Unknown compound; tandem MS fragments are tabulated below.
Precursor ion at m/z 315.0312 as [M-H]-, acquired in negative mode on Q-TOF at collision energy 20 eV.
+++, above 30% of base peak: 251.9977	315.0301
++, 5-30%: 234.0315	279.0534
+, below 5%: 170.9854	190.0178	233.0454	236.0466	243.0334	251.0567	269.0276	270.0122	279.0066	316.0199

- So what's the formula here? C13H14Cl2N2O3
- What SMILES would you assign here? NC(=O)C1(O)CCCN(C(=O)c2ccc(Cl)cc2Cl)C1
- Compound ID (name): 1-(2,4-dichlorobenzoyl)-3-hydroxypiperidine-3-carboxamide
